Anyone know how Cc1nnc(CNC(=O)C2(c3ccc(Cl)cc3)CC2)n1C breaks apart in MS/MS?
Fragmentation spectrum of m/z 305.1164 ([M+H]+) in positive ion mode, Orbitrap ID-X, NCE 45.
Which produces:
Ion m/z;Height;Annotation
56.049;3;C3H6N+
98.071;8;C4H8N3+
110.071;15;C5H8N3+
111.079;2;C5H9N3+
115.054;34;C9H7+
116.062;40;C9H8+
133.065;5;
143.060;3;
151.031;100;C9H8Cl+
